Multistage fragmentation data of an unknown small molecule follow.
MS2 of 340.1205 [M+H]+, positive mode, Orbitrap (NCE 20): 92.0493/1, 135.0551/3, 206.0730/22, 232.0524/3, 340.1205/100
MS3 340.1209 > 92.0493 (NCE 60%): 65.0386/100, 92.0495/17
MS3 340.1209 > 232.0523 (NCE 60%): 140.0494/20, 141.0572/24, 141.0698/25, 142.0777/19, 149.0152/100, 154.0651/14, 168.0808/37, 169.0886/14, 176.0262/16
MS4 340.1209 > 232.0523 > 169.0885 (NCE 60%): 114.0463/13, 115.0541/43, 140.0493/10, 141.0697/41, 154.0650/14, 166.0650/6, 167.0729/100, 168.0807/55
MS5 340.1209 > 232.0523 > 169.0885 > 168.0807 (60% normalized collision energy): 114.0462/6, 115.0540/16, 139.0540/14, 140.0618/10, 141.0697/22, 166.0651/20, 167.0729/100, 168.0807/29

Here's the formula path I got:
C19H19ClN3O+ -(C13H13ClN2O)-> C6H6N+
C19H19ClN3O+ -(C6H8N2)-> C13H11ClNO+ -(CClO)-> C12H11N+ -(H)-> C12H10N+
1. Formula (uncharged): C19H18ClN3O
2. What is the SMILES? CCn1cc(-c2ccc(Cl)cc2)cc1C(=O)NCc1cccnc1
3. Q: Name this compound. 4-(4-CHLOROPHENYL)-1-ETHYL-N-[(PYRIDIN-3-YL)METHYL]-1H-PYRROLE-2-CARBOXAMIDE
